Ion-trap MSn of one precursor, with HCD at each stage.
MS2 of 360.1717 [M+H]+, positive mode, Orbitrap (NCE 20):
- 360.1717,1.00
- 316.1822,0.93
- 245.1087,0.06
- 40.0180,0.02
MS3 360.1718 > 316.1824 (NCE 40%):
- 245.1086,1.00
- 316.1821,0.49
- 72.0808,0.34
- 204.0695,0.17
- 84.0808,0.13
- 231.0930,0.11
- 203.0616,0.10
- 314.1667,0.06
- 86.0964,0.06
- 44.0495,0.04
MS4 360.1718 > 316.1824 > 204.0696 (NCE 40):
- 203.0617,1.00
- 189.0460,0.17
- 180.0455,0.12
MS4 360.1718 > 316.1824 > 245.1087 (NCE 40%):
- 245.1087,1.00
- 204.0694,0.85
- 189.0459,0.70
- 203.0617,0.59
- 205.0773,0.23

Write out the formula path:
C19H23FN3O3+ -(CO2)-> C18H23FN3O+ -(C7H14N)-> C11H9FN2O+
C19H23FN3O3+ -(CO2)-> C18H23FN3O+ -(C4H9N)-> C14H14FN2O+
{"formula": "C19H22FN3O3", "class": "Quinoline carboxylic acids", "name": "Enrofloxacin", "smiles": "CCN1CCN(c2cc3c(cc2F)c(=O)c(C(=O)O)cn3C2CC2)CC1"}
